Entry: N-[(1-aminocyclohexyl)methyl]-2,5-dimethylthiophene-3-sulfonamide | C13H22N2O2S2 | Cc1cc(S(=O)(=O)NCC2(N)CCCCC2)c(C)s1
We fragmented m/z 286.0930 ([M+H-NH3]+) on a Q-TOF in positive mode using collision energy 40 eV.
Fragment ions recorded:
65.038 5 C5H5+
67.054 19 C5H7+
70.996 5
77.039 28
82.065 3 C5H8N+
85.011 4
90.967 2
95.085 2 C7H11+
99.027 6 C5H7S+
105.069 3
111.027 100 C6H7S+
127.021 41
174.988 17 C6H7O2S2+
Ion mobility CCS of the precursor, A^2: 166.3
